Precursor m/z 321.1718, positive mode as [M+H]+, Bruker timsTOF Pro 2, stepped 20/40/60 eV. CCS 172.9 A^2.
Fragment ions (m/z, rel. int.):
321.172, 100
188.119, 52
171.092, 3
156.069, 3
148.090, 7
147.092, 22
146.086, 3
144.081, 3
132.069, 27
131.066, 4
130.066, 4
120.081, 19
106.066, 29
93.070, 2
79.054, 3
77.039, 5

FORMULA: C19H20N4O
SMILES: Cc1ccc(-n2nc(C)cc2NC(=O)CCc2ccncc2)cc1
